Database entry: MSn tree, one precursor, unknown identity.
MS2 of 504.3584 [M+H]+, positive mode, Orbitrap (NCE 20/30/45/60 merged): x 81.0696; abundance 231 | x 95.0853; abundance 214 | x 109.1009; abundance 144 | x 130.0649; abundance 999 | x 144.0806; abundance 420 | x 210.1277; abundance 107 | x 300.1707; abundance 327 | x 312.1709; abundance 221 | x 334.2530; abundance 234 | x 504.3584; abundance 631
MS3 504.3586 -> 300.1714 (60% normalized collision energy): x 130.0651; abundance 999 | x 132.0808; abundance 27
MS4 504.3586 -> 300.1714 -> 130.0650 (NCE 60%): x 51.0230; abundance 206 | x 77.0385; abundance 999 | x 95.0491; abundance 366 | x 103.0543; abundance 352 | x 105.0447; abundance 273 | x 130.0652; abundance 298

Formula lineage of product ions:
C32H46N3O2+ -(C15H24)-> C17H22N3O2+ -(C8H14N2O2)-> C9H8N+
- Predicted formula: C32H45N3O2
- Chemical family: Indoles and derivatives / Pyrroloindoles
- Output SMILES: C1(CC(C)C)NC(=O)C2CC34CC5C6(C)CCCC(C)(C)C6CCC5(C)N(c5ccccc53)C4N2C1=O
